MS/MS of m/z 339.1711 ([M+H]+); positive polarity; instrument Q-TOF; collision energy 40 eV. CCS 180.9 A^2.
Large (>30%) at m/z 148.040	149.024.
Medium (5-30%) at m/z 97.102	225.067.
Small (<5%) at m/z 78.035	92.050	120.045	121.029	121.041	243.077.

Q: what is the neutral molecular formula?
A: C20H22N2O3
Q: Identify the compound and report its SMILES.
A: O=C(c1cccc2c1OCO2)N(CC1CCCCC1)c1ccccn1
